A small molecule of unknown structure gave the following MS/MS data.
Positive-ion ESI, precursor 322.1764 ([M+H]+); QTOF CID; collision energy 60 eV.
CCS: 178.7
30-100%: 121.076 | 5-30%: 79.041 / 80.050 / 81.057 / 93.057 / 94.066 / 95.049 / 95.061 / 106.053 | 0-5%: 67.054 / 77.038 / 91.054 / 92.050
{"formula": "C16H23N3O4", "smiles": "CN(C)c1ccnc(C(=O)NCC(C(=O)O)C2CCOCC2)c1"}
